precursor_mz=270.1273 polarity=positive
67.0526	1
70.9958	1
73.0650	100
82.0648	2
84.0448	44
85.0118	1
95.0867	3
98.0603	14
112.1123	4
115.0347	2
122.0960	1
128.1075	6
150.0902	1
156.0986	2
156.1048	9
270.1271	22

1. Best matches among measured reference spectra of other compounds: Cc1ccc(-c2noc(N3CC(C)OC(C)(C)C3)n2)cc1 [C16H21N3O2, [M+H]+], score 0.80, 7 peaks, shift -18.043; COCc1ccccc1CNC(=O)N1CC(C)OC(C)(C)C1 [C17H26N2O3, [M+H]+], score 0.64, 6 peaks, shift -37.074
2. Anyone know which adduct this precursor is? [M+H]+
3. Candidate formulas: C12H19N3O2S (+0.8 ppm), C11H21ClFNO3 (+2.3 ppm), C7H14F3N7O (-4.3 ppm), C14H20ClNO2 (+6.6 ppm); 20 CHNOPSFCl formulas within 10 ppm
4. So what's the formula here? C12H19N3O2S
5. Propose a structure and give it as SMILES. CCc1nnsc1C(=O)N1CC(C)OC(C)(C)C1
6. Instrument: Bruker timsTOF Pro 2
7. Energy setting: 40 eV
8. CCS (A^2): 163.1
